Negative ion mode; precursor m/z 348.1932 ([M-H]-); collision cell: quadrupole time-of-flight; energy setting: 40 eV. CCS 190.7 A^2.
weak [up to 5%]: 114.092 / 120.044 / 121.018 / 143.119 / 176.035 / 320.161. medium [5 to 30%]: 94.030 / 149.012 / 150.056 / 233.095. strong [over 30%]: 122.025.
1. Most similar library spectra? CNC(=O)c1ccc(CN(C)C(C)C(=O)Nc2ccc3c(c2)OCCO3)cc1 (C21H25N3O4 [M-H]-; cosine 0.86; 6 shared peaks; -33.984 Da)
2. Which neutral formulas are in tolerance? C18H27N3O4 (+0.9 ppm), C21H26F3N (-3.6 ppm), C18H28ClN5 (-8.2 ppm); 28 CHNOPSFCl formulas within 10 ppm
3. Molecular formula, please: C18H27N3O4
4. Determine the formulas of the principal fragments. 233.095 C12H13N2O3-; 150.056 C8H8NO2-; 149.012 C7H3NO3-; 122.025 C6H4NO2-; 94.030 C5H4NO-
5. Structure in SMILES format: CC(C(=O)Nc1ccc2c(c1)OCCO2)N(C)CC(=O)NC(C)(C)C
